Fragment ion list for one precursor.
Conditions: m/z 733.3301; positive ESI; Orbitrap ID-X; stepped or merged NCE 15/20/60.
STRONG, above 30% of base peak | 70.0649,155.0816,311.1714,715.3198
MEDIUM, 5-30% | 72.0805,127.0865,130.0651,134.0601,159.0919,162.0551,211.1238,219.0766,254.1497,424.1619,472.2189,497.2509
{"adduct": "[M+H]+", "formula": "C36H44N8O9", "smiles": "C1CCN2C(=O)C(Cc3c[nH]c4ccccc34)NC(=O)CNC(=O)C(C(O)c3ccc(O)cc3)NC(=O)CNC(=O)C(C(C)C)NC(=O)CNC(=O)C12"}
